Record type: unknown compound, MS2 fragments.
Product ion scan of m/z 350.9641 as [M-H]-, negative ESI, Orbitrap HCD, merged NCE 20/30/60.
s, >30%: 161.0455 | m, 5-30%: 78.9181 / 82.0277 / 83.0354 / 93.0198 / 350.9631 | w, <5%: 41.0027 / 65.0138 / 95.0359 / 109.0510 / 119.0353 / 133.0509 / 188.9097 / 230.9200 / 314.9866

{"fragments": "314.9866 C13H8BrN4O-, 188.9097 C6H3BrCl-, 161.0455 C7H5N4O-, 83.0354 C2H3N4-, 82.0277 C2H2N4-, 78.9181 Br-", "neutral_losses": "ClH (hydrogen chloride) to 314.9866", "diagnostic_ions": "78.9181 = bromide", "formula": "C13H10BrClN4O", "rdbe": "10", "smiles": "Clc1cc(Br)ccc1-c1ccc(CNc2ncn[nH]2)o1"}
